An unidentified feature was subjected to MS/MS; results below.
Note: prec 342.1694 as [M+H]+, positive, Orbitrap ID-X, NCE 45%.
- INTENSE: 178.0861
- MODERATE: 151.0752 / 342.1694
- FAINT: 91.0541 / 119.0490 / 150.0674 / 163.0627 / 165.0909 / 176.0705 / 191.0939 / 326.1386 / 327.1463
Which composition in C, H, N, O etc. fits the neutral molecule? C20H23NO4. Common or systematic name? (+)-Corypalmine. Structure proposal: C1CN2Cc3c(ccc(OC)c3OC)CC2c2cc(OC)c(O)cc21.
